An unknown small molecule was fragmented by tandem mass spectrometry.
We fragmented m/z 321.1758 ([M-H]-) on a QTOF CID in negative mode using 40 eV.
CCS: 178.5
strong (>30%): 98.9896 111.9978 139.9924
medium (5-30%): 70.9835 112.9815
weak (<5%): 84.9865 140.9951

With [M-H]- as the ion type, we get M = 321.1758 + 1.0073 = 322.1831.
Filtering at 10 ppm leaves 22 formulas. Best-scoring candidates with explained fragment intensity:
C16H26N4OS +1.1 ppm, 99%
C18H27ClN2O +5.9 ppm, 95%
C17H27N2O2P +6.4 ppm, 95%
Of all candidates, C16H26N4OS explains the product ions best (+1.1 ppm, RDBE 6).
Fragment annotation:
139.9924 C4H2N3OS-, loss of C12H23N
111.9978 C3H2N3S-, loss of C13H23NO
84.9865 C2HN2S-, loss of C14H24N2O
Result: N,N-dicyclohexyl-2-(4H-1,2,4-triazol-3-ylsulfanyl)acetamide | C16H26N4OS | O=C(CSc1nnc[nH]1)N(C1CCCCC1)C1CCCCC1
